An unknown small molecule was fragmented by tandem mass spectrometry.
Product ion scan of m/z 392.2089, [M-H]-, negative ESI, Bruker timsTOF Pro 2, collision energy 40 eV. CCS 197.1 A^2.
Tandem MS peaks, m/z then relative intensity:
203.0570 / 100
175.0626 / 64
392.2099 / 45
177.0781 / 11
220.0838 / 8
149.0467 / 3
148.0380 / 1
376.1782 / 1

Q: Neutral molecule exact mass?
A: 393.2165
Q: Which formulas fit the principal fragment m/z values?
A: 220.0838 C9H10N5O2-, 203.0570 C9H7N4O2-, 177.0781 C8H9N4O-, 175.0626 C8H7N4O-, 149.0467 C6H5N4O-
Q: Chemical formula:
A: C22H27N5O2
Q: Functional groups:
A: amide, benzene ring, pyrazole, pyrimidine
Q: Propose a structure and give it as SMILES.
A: CC(C)c1ccc2c(c1)C(NC(=O)CCc1nc3c(cnn3C)c(=O)[nH]1)CCC2
